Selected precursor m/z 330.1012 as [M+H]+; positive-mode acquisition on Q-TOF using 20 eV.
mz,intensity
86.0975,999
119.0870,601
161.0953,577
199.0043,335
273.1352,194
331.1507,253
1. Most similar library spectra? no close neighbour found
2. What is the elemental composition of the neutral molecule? C14H19NO6S
3. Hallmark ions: 86.0975 = leucine/isoleucine immonium
4. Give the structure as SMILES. CCC(C)C(NS(=O)(=O)c1cc2c(cc1C)OCO2)C(=O)O
